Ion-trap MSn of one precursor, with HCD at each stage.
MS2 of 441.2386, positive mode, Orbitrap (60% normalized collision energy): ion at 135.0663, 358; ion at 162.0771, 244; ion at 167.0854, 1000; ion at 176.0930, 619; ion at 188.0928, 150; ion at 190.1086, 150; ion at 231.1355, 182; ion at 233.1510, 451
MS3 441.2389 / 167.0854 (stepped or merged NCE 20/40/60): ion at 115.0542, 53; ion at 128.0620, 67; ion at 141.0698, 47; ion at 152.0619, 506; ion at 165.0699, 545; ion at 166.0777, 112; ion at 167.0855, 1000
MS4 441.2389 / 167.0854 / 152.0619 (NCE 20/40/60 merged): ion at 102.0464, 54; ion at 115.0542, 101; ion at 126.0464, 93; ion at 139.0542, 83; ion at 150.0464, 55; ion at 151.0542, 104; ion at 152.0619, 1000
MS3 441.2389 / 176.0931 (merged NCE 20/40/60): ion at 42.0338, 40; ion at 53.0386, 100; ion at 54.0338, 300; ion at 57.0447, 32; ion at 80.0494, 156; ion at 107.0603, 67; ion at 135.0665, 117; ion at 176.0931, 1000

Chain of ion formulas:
C26H29N6O+, minus C13H18N6O gives C13H11+, minus CH3 gives C12H8+
C26H29N6O+, minus C18H19NO gives C8H10N5+
ADDUCT: [M+H]+
FORMULA: C26H28N6O
SMILES: Cc1nnc2ccc(N3CCCN(C(=O)CC(c4ccccc4)c4ccccc4)CC3)nn12
